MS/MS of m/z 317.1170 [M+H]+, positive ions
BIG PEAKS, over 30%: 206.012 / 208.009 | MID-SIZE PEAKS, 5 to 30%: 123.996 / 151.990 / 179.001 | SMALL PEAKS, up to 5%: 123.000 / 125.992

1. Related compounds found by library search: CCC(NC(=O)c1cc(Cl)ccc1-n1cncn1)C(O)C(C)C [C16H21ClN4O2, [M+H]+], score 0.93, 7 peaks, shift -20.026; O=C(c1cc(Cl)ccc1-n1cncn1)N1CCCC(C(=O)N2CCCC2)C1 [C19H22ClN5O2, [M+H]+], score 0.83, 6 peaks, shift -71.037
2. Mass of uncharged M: 316.1091
3. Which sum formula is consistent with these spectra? C16H17ClN4O
4. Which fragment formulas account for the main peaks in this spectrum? 206.012 C9H5ClN3O+, 151.990 C7H3ClNO+, 123.996 C6H3ClN+
5. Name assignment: 1-{2-[(3aR,6aS)-octahydrocyclopenta[c]pyrrole-2-carbonyl]-4-chlorophenyl}-1H-1,2,4-triazole
6. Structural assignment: O=C(c1cc(Cl)ccc1-n1cncn1)N1CC2CCCC2C1
7. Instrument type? Bruker timsTOF Pro 2
8. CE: 40 eV
9. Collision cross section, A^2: 170.9
